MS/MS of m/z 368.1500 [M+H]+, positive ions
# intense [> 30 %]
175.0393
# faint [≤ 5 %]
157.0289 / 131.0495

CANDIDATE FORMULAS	C18H22FNO6 (-1.1 ppm), C21H21NO5 (+2.0 ppm), C18H25NO5S (-7.1 ppm); 81 CHNOPSFCl formulas within 10 ppm
FORMULA	C21H21NO5
SMILES	C1(c2cccc(OC)c2)CN(Cc2ccc3oc(C(=O)O)cc3c2)CCO1
NAME	5-{[2-(3-methoxyphenyl)morpholin-4-yl]methyl}-1-benzofuran-2-carboxylic acid
INSTRUMENT	Bruker timsTOF Pro 2
COLLISION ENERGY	40 eV
CCS	197.8
